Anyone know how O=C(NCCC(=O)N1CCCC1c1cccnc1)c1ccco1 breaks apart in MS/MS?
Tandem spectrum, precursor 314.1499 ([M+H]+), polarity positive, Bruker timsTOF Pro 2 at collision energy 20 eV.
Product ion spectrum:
95.013  4 [C5H3O2+]; 124.040  16 [C6H6NO2+]; 132.081  5 [C9H10N+]; 149.108  100 [C9H13N2+]; 166.051  47 [C8H8NO3+]; 203.119  25 [C12H15N2O+]; 246.125  4 [C13H16N3O2+]; 314.151  96 [C17H20N3O3+]
